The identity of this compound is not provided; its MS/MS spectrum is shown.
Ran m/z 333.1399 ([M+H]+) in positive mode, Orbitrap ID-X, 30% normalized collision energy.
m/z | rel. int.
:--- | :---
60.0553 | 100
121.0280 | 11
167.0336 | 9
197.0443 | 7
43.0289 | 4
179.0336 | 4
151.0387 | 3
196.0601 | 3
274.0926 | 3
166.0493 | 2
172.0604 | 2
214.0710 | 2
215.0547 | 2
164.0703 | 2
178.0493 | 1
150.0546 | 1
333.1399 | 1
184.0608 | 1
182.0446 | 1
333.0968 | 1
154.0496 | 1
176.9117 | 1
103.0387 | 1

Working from [M+H]+: M = 333.1399 - 1.0073 = 332.1326 Da.
Only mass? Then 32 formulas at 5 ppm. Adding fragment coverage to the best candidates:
C10H22F2N4O4S -1.1 ppm, 88%
C12H20N4O7 -1.7 ppm, 96%
C13H21FN4O3S +2.4 ppm, 80%
Going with C12H20N4O7 here - most fragments fit it, -1.7 ppm off, RDBE 5.
Explained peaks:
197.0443 C9H9O5+, loss of C3H12N4O2
179.0336 C9H7O4+, loss of C3H14N4O3
167.0336 C8H7O4+, loss of C4H14N4O3
60.0553 CH6N3+, loss of C11H15NO7
43.0289 CH3N2+, loss of C11H18N2O7
Class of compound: Carboxylic acids and derivatives / Carboxylic acid derivatives
Conclusion: Zanamivir, C12H20N4O7, O1C(C(=O)O)=CC(N=C(N)N)C(NC(C)=O)C1C(O)C(O)CO.
Caveat: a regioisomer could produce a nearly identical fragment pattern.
